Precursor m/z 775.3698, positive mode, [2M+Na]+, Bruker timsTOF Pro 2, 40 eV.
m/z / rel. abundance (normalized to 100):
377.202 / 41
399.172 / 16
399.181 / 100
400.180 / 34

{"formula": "C19H25FN4O3", "precursor_ion": "C38H50F2N8NaO6+", "rdbe": "9"}
